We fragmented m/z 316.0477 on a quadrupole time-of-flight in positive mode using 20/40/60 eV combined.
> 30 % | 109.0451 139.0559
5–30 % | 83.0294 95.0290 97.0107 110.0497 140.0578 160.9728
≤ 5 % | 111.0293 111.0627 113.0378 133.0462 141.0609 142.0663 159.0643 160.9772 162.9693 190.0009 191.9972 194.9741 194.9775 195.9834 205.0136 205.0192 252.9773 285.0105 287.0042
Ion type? [M+H]+
Based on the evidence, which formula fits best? C13H14FNO3S2
Proposed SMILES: COc1ccc(F)cc1CN(C)S(=O)(=O)c1cccs1
Name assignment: N-[(5-fluoro-2-methoxyphenyl)methyl]-N-methylthiophene-2-sulfonamide
